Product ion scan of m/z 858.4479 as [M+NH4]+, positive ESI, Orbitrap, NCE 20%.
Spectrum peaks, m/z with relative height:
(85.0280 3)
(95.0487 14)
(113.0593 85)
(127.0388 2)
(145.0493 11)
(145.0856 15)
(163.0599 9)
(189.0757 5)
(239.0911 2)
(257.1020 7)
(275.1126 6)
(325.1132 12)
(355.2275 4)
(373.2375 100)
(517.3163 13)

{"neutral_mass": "840.4144", "precursor_ion": "C42H68NO17+", "fragments": "517.3163 C30H45O7+, 373.2375 C23H33O4+, 145.0856 C7H13O3+, 113.0593 C6H9O2+, 95.0487 C6H7O+", "formula": "C42H64O17", "rdbe": "11", "class": "Organooxygen compounds / Carbohydrates and carbohydrate conjugates", "np_class": "Terpenoids > Steroids", "groups": "lactone, ketone, alcohol, methoxy, glycoside", "smiles": "COC1CC(OC2CCC3(C)C(CCC45CCC(C6=CC(=O)OC6)C(C)(CCC43)C5=O)C2)OC(C)C1OC1OC(COC2OC(CO)C(O)C(O)C2O)C(O)C(O)C1O"}
